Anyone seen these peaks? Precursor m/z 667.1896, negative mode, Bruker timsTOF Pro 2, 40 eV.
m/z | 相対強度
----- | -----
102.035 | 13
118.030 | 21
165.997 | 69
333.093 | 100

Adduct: [2M-H]-
Formula: C16H18N2O4S
Smiles: N#Cc1ccccc1S(=O)(=O)N1C(C(=O)O)CC2CCCCC21
